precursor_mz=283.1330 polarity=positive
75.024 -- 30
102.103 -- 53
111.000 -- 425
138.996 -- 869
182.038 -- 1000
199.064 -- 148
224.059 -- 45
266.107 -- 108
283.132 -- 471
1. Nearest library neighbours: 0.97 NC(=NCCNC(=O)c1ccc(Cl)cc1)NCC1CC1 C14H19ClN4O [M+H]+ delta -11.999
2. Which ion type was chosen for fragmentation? [M+H]+
3. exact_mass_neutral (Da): 282.1247
4. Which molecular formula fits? C13H19ClN4O
5. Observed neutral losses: H3N (ammonia) to 266.107
6. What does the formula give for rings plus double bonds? 6
7. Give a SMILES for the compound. CC(C)NC(N)=NCCNC(=O)c1ccc(Cl)cc1
8. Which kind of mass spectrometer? Bruker timsTOF Pro 2
9. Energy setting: stepped 20/40/60 eV
10. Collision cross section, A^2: 171.4
